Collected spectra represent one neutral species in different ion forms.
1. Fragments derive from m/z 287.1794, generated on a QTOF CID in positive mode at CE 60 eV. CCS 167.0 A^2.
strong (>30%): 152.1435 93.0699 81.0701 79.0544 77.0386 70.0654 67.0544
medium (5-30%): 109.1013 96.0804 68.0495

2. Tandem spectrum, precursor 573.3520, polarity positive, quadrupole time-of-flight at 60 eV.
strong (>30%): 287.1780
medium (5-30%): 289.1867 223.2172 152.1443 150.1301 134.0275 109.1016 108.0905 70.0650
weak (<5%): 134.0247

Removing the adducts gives 286.1721 from 287.1794 as [M+H]+; 286.1724 from 573.3520 as [2M+H]+.
{"formula": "C14H26N2O2S", "fragments": "from the [2M+H]+ precursor, 287.1780 C14H27N2O2S+; 152.1443 C10H18N+; 134.0275 C4H8NO2S+; 109.1016 C8H13+; 70.0650 C4H8N+", "smiles": "O=S(=O)(N1CCCC1)N1CCC2(CCCCC2)CC1"}
